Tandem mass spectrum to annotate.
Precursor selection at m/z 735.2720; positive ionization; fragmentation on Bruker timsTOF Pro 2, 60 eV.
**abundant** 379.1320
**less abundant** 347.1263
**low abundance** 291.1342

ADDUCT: [2M+Na]+
FORMULA: C16H24N2O5S
SMILES: CC(C)NS(=O)(=O)c1ccc(C(=O)N2CCC(CO)C(O)C2)cc1
